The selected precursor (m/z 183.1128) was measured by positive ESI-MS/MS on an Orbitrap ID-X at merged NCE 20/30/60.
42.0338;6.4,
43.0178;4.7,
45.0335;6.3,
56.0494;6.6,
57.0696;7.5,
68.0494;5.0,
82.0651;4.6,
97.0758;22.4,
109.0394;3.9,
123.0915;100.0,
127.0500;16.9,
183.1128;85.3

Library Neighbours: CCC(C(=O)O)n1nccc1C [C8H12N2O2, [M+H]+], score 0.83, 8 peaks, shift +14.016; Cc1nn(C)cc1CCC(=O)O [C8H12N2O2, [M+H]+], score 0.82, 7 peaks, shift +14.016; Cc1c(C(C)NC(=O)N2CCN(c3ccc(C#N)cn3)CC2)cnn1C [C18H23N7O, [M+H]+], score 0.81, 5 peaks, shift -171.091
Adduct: [M+H]+
Neutral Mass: 182.1055
Formula: C9H14N2O2
Diagnostic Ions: 57.0696 = butyl cation
Smiles: Cc1n[nH]c(C)c1C(C)CC(=O)O
